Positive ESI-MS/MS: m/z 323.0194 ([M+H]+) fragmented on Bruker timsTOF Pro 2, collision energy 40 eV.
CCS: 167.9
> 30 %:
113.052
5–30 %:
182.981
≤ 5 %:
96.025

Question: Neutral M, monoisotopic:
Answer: 322.0117
Question: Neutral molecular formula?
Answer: C14H12BrFN2O
Question: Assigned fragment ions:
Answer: 113.052 C5H6FN2+
Question: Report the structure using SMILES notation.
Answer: Cc1cc(Br)ccc1CC(=O)Nc1ccncc1F
Question: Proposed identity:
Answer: 2-(4-bromo-2-methylphenyl)-N-(3-fluoropyridin-4-yl)acetamide
